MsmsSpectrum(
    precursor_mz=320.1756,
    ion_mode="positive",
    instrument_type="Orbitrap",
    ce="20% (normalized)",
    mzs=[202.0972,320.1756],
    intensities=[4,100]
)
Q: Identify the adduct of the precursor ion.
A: [M+H]+
Q: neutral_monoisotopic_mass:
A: 319.1685
Q: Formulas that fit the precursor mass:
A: C12H22F5N3O (+0.1 ppm), C20H21N3O (-0.4 ppm), C17H22FN3O2 (-4.0 ppm); 11 CHNOPSFCl formulas within 5 ppm
Q: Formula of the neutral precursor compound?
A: C20H21N3O
Q: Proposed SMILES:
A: Cc1ccc(C(C)N(C)C(=O)c2ccc(-n3ccnc3)cc2)cc1
